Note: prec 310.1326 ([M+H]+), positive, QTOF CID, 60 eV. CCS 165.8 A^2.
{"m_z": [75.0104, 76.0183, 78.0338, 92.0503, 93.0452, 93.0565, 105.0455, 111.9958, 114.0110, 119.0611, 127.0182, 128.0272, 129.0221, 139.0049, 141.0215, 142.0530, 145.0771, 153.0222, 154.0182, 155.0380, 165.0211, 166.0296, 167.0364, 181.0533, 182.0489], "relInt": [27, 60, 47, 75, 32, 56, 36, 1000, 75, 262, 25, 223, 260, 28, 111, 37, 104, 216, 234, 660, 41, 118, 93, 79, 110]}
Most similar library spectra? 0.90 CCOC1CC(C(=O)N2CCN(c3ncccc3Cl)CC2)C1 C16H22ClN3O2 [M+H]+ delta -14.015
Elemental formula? C15H20ClN3O2
Identify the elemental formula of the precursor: C15H21ClN3O2+
Exercise: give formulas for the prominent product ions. 182.0489 C8H9ClN3+; 167.0364 C8H8ClN2+; 155.0380 C7H8ClN2+; 153.0222 C7H6ClN2+; 141.0215 C6H6ClN2+; 129.0221 C5H6ClN2+; 119.0611 C7H7N2+; 111.9958 C5H3ClN+
Tentative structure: CC(O)(C(=O)N1CCN(c2ncccc2Cl)CC1)C1CC1
Identified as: 1-[4-(3-chloropyridin-2-yl)piperazin-1-yl]-2-cyclopropyl-2-hydroxypropan-1-one
